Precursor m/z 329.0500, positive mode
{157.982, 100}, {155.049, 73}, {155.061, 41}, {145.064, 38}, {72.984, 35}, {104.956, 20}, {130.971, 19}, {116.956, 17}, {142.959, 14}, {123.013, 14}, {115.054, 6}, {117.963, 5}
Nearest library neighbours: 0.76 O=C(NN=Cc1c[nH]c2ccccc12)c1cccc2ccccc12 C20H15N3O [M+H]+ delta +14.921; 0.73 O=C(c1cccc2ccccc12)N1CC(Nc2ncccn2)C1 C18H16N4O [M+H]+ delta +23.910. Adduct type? [M+H]+. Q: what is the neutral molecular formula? C17H13ClN2OS. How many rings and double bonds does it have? 12. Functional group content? amide, benzene ring, thiophene, aryl chloride. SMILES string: CC(=NNC(=O)c1cccc2ccccc12)c1ccc(Cl)s1. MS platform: Orbitrap ID-X. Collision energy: 60% (normalized).
